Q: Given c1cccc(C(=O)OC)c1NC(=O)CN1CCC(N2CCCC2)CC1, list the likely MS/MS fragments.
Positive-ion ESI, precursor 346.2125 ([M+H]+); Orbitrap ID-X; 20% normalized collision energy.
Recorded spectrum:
MAJOR:
346.2118
MODERATE:
96.0806 / 275.1389
MINOR:
167.1543
